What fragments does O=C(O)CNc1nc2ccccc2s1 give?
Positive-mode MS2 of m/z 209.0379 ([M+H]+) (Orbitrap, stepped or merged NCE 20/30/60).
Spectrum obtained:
mz  Int.  annotation
109.0104  13
135.0136  4  C7H5NS+
136.0214  49  C7H6NS+
163.0324  100  C8H7N2S+
209.0378  45  C9H9N2O2S+
